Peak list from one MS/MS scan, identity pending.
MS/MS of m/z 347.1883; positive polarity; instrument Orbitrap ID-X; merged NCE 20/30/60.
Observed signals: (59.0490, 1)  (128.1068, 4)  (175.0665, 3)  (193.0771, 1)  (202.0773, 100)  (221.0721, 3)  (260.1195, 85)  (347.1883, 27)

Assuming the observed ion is [M+H]+, M is 347.1883 - 1.0073 = 346.1810 Da.
Mass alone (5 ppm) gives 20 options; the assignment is C18H23FN4O2, error +1.5 ppm, RDBE 9.
The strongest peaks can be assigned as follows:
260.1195 C14H15FN3O+, loss of morpholine (C4H9NO)
202.0773 C11H9FN3+, loss of C7H15NO2
128.1068 C7H14NO+, loss of C11H10FN3O
Annotated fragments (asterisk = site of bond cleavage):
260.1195 *CC(C)NC(=O)c1cc(F)cc2nc(C)c(C)nc12
128.1068 *C(C)CN1CCOCC1
Pretty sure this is C(C)(CN1CCOCC1)NC(=O)c1cc(F)cc2nc(C)c(C)nc12 - formula checks out as C18H23FN4O2.
